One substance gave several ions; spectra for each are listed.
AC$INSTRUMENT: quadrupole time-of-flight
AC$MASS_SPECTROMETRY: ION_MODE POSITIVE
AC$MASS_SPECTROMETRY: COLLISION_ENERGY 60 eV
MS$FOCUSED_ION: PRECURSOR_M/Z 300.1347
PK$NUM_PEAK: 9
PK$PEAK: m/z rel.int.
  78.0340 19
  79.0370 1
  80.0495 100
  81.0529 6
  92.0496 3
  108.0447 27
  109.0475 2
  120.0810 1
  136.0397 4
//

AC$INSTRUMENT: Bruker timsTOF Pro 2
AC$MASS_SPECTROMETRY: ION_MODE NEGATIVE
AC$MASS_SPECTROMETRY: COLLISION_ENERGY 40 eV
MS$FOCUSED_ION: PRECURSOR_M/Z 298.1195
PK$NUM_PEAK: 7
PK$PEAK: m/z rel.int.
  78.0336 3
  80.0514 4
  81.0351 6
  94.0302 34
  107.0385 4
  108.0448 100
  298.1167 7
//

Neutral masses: 299.1274 from 300.1347 as [M+H]+, 299.1268 from 298.1195 as [M-H]-.
Which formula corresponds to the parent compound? C16H17N3O3
For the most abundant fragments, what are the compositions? from the [M-H]- precursor, 108.0448 C6H6NO-; 107.0385 C6H5NO-; 94.0302 C5H4NO-; 81.0351 C5H5O-; 80.0514 C5H6N-
Any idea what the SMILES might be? O=C(Cn1ccccc1=O)NC1CCOC1c1cccnc1
